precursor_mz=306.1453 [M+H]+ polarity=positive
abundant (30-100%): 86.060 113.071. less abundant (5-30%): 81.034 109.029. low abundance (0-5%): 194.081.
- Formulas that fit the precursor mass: C15H19N3O4 (+1.5 ppm), C12H20FN3O5 (-2.2 ppm), C11H23F3NO3P (+4.1 ppm), C13H24FN3S2 (-5.1 ppm); 26 CHNOPSFCl formulas within 10 ppm
- Formula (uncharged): C15H19N3O4
- Functional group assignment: amide; morpholine; furan
- Enter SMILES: CC(C)c1nnc(C2COCCN2C(=O)Cc2ccoc2)o1
- Identify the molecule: 2-(furan-3-yl)-1-{3-[5-(propan-2-yl)-1,3,4-oxadiazol-2-yl]morpholin-4-yl}ethan-1-one
- Instrument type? Bruker timsTOF Pro 2
- Which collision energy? 40 eV
- CCS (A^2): 168.2
